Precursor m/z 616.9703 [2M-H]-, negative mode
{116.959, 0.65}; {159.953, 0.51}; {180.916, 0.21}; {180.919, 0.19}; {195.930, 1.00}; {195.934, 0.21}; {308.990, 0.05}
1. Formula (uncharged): C10H12ClNO4S2
2. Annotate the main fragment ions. 195.930 C4H3ClNO2S2-, 180.919 C4H2ClO2S2-, 159.953 C4H2NO2S2-
3. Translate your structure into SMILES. c1(S(=O)(=O)NC2(C(=O)O)CCCC2)ccc(Cl)s1
4. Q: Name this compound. 1-(5-chlorothiophene-2-sulfonamido)cyclopentane-1-carboxylic acid
5. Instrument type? Bruker timsTOF Pro 2
6. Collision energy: 60 eV
7. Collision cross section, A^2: 222.4
